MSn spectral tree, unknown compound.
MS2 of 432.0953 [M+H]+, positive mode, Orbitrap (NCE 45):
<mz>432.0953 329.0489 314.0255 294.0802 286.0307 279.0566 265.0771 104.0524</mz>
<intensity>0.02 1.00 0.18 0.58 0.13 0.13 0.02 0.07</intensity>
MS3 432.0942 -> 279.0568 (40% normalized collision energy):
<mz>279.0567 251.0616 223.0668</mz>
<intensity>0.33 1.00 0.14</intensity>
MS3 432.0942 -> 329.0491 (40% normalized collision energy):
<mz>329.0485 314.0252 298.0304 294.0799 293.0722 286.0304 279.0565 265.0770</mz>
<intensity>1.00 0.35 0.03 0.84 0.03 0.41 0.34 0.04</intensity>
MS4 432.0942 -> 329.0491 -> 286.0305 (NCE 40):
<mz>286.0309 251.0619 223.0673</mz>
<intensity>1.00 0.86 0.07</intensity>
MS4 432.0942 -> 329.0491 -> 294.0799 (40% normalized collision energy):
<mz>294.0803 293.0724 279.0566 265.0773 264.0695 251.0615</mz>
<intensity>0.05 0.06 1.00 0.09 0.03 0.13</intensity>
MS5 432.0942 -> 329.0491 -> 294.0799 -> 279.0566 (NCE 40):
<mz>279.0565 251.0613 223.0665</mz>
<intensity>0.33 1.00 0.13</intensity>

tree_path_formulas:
C21H20ClFN3O2S+ -(C5H12ClNS)-> C16H8FN2O2+
C21H20ClFN3O2S+ -(C4H9NS)-> C17H11ClFN2O2+ -(C2H3O)-> C15H8ClFN2O+
C21H20ClFN3O2S+ -(C4H9NS)-> C17H11ClFN2O2+ -(Cl)-> C17H11FN2O2+ -(CH3)-> C16H8FN2O2+
What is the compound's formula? C21H19ClFN3O2S
Please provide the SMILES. COc1ccc(Nc2c(C(=O)N3CCSCC3)cnc3ccc(F)cc23)cc1Cl
